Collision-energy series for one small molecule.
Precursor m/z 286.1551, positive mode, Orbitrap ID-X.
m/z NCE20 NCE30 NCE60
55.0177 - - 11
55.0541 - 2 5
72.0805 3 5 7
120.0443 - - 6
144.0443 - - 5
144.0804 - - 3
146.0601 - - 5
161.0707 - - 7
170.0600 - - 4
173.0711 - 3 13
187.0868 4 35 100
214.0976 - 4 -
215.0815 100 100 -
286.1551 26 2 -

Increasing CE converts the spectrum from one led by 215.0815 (C12H11N2O2+) to one led by 187.0868 (C11H11N2O+).
Which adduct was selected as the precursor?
[M+H]+
Top-ranked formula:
C16H19N3O2
2D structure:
CC1CC1NC(=O)CCCc1nc2ccccc2c(=O)[nH]1
